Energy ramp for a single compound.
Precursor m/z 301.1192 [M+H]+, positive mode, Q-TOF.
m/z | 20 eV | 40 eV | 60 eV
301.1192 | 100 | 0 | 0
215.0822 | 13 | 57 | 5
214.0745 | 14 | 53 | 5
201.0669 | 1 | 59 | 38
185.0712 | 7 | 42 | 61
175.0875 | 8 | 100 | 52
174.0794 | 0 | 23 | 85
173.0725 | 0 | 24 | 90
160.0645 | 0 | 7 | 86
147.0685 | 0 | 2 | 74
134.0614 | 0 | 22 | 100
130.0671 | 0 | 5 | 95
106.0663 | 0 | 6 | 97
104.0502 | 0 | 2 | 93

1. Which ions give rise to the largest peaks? 215.0822 C12H11N2O2+; 214.0745 C12H10N2O2+; 201.0669 C11H9N2O2+; 185.0712 C11H9N2O+; 175.0875 C10H11N2O+; 174.0794 C10H10N2O+; 173.0725 C10H9N2O+; 160.0645 C9H8N2O+
2. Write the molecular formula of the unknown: C16H16N2O4
3. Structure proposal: COC(=O)C1CC1C(=O)Nc1cccc2c(=O)n(C)ccc12
4. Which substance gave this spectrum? methyl 2-[(2-methyl-1-oxo-1,2-dihydroisoquinolin-5-yl)carbamoyl]cyclopropane-1-carboxylate
